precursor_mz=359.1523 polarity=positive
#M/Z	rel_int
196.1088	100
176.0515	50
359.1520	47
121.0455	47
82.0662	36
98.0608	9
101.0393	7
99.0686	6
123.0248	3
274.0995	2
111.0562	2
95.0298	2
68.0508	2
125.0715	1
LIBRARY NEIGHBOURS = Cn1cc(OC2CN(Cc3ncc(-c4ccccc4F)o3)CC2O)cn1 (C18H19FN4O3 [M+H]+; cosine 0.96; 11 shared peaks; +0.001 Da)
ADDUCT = [M+H]+
FORMULA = C18H19FN4O3
FRAGMENTS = 176.0515 C10H7FNO+; 98.0608 C5H8NO+; 82.0662 C5H8N+
RDBE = 11
GROUPS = alcohol; tertiary amine; benzene ring; pyrrolidine; pyrazole; aryl fluoride
SMILES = Cn1cc(OC2CN(Cc3ncc(-c4cccc(F)c4)o3)CC2O)cn1
NAME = (3R,4R)-1-{[5-(3-fluorophenyl)-1,3-oxazol-2-yl]methyl}-4-[(1-methyl-1H-pyrazol-4-yl)oxy]pyrrolidin-3-ol
INSTRUMENT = Bruker timsTOF Pro 2
COLLISION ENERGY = stepped 20/40/60 eV
CCS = 192.9
